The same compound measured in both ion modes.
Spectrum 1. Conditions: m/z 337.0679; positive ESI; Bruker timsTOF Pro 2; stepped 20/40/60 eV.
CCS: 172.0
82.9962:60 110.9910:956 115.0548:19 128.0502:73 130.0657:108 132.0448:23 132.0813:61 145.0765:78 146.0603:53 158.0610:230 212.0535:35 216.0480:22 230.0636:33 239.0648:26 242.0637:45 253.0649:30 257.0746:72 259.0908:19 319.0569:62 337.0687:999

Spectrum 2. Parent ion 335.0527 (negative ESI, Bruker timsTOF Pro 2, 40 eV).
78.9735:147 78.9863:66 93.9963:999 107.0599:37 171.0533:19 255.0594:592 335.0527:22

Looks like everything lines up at 336.0606 from 337.0679 as [M+H]+, 336.0600 from 335.0527 as [M-H]- neutral.
{"formula": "C15H16N2O3S2", "fragments": "from the [M+H]+ precursor, 158.0610 C10H8NO+, 145.0765 C9H9N2+, 130.0657 C9H8N+, 128.0502 C9H6N+, 110.9910 C5H3OS+", "smiles": "c1cc(C(=O)Nc2cccc3c2CCN(S(C)(=O)=O)C3)cs1"}
